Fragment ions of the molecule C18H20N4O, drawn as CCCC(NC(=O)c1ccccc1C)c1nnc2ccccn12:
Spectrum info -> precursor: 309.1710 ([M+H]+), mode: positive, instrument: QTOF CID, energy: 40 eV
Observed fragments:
BEGIN PEAKS
'120.056','999' "C6H6N3+"
'119.050','773' "C8H7O+"
'91.055','220' "C7H7+"
'93.045','95'
'174.103','93' "C10H12N3+"
'132.056','32' "C7H6N3+"
'133.064','31' "C9H9O+"
END PEAKS
CCS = 178.5
